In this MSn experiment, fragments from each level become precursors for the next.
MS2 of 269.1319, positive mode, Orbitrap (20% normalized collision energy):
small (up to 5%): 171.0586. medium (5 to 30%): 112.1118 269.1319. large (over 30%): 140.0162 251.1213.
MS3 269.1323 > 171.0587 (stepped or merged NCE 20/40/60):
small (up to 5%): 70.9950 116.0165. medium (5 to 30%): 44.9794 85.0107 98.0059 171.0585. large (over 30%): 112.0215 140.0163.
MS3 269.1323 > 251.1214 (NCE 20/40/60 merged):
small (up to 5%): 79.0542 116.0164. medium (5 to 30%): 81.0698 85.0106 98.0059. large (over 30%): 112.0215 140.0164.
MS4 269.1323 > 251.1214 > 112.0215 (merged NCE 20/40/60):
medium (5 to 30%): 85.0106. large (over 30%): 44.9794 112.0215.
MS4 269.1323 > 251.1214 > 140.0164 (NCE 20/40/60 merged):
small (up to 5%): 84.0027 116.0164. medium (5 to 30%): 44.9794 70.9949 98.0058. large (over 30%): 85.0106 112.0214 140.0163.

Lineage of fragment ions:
C13H21N2O2S+ -(C6H10O)-> C7H11N2OS+
C13H21N2O2S+ -(H2O)-> C13H19N2OS+ -(C8H13NO)-> C5H6NS+
C13H21N2O2S+ -(H2O)-> C13H19N2OS+ -(C7H13N)-> C6H6NOS+
1. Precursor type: [M+H]+
2. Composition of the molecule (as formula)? C13H20N2O2S
3. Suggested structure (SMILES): CN(CC1(O)CCCC1)C(=O)CCc1cscn1
